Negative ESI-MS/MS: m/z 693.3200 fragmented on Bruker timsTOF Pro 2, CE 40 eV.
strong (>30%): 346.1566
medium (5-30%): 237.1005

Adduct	[2M-H]-
Formula	C21H21N3O2
Fragments	346.1566 C21H20N3O2-
Smiles	N(C(=O)c1c[nH]c(=O)cc1C)c1ccccc1NCc1ccccc1C
